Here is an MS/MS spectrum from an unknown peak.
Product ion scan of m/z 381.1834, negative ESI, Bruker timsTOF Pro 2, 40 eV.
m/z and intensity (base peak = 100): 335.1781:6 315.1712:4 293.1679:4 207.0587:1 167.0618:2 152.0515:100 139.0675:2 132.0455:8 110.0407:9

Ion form [M+HCOO]-; neutral M computed as 381.1834 - 44.9982 = 336.1852.
30 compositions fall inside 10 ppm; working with C18H25FN2O3 (+0.8 ppm; RDBE 7).
Fragment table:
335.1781 C18H24FN2O3-, loss of formic acid from the adduct (CH2O2)
315.1712 C18H23N2O3-, loss of CH3FO2
293.1679 C16H22FN2O2-, loss of C3H4O3
152.0515 C8H7FNO-, loss of C11H19NO4
132.0455 C8H6NO-, loss of C11H20FNO4
110.0407 C6H5FN-, loss of C13H21NO5
Bond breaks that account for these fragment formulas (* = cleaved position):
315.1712 *c1ccc(NC(C)=O)cc1C(=O)NCC(C)(O)C1CCCCC1
293.1679 *Nc1ccc(F)c(C(=O)NCC(C)(O)C2CCCCC2)c1
152.0515 *c1cc(NC(C)=O)ccc1F
132.0455 *c1ccc(NC(C)=O)cc1*
Spectrum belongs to N-(2-cyclohexyl-2-hydroxypropyl)-5-acetamido-2-fluorobenzamide (C18H25FN2O3); structure given as CC(=O)Nc1ccc(F)c(C(=O)NCC(C)(O)C2CCCCC2)c1.
